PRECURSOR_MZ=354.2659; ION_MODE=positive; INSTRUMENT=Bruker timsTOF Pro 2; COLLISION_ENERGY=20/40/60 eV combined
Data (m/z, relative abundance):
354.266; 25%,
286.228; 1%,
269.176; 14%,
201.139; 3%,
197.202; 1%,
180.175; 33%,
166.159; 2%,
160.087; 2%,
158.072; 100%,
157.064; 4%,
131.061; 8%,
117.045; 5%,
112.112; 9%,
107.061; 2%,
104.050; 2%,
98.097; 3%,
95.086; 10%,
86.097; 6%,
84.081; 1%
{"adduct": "[M+H]+", "formula": "C21H31N5", "smiles": "c1cncc(C(NCC2(N3CCCCC3)CCCCC2)c2ncc[nH]2)c1"}
